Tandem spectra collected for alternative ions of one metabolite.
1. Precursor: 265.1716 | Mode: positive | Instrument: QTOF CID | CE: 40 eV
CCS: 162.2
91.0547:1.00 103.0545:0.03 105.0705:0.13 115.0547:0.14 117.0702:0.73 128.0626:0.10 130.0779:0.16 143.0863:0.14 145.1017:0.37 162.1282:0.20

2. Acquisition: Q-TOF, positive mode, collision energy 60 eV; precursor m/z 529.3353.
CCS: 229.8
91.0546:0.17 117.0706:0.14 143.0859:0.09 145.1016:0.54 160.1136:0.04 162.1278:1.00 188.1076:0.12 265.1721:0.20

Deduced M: 264.1643 from 265.1716 as [M+H]+; 264.1640 from 529.3353 as [2M+H]+.
Q: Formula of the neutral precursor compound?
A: C15H21FN2O
Q: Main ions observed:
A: from the [2M+H]+ precursor, 162.1278 C11H16N+; 145.1016 C11H13+; 143.0859 C11H11+; 91.0546 C7H7+
Q: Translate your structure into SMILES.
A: O=C(NCCCF)N1CCC(Cc2ccccc2)C1
